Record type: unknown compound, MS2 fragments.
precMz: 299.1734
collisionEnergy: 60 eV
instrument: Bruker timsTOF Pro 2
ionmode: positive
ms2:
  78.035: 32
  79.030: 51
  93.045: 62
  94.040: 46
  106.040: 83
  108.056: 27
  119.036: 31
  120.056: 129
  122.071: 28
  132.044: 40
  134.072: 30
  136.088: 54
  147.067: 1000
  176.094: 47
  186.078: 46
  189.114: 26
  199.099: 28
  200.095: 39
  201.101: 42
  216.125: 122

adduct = [M+H]+
formula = C14H18N8
smiles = Cc1nc(N2CCCC2c2nncn2C)c2cnn(C)c2n1
